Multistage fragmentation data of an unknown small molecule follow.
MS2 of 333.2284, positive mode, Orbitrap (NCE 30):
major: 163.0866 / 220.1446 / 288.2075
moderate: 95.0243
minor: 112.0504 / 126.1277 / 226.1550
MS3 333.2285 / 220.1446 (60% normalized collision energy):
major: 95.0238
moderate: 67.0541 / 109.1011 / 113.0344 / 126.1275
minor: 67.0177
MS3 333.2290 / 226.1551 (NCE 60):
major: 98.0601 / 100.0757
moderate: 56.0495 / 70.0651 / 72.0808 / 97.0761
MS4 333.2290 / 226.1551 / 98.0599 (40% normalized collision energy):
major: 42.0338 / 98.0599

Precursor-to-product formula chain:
C18H29N4O2+, minus C6H11NO gives C12H18N3O+
State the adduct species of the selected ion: [M+H]+. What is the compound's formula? C18H28N4O2. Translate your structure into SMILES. CC1(C)CCC(NC(=O)c2ccnn2C2CCCC2)(C(N)=O)CC1.
